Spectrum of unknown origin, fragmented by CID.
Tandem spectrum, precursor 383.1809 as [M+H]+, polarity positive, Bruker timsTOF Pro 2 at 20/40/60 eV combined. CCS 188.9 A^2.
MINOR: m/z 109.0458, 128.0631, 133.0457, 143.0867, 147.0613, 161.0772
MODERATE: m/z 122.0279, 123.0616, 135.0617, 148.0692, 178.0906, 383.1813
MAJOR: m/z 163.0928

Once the [M+H]+ adduct is accounted for, M = 383.1809 - 1.0073 = 382.1736 Da.
Mass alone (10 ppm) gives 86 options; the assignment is C19H27FN2O3S, error +2.6 ppm, RDBE 7.
Explained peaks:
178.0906 C7H16NO2S+, loss of C12H12FNO
163.0928 C11H12F+, loss of C8H16N2O3S
148.0692 C10H9F+, loss of C9H19N2O3S
135.0617 C9H8F+, loss of C10H20N2O3S
123.0616 C8H8F+, loss of C11H20N2O3S
Matched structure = N-[cyclopropyl(4-fluoro-3-methylphenyl)methyl]-7,7-dimethyl-1,1-dioxo-1lambda6,4-thiazepane-4-carboxamide, C19H27FN2O3S, Cc1cc(C(NC(=O)N2CCC(C)(C)S(=O)(=O)CC2)C2CC2)ccc1F
